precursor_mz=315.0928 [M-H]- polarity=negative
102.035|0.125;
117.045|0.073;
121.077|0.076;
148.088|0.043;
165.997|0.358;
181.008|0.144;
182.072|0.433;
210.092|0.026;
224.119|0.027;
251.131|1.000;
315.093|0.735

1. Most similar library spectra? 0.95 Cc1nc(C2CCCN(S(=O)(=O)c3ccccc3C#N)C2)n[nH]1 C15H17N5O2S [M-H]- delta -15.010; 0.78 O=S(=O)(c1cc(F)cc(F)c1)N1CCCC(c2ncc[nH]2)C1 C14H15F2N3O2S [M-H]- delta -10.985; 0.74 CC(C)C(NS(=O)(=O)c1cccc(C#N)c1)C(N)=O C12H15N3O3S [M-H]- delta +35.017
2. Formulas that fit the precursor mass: C15H16N4O2S (+2.2 ppm), C11H24O6S2 (-4.3 ppm), C14H20O6S (+6.4 ppm), C8H19ClFN6O2P (+6.7 ppm), C14H21Cl2F3 (+9.0 ppm); 62 CHNOPSFCl formulas within 10 ppm
3. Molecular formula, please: C15H16N4O2S
4. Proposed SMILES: N#Cc1ccccc1S(=O)(=O)N1CCCC(c2ccn[nH]2)C1
5. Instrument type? Bruker timsTOF Pro 2
6. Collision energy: 20 eV
7. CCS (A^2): 165.4
